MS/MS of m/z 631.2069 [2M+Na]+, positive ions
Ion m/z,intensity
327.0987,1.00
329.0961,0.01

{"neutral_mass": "304.1091", "formula": "C15H17ClN4O", "instrument": "Bruker timsTOF Pro 2", "collision_energy": "20/40/60 eV combined", "ccs": "235.2"}
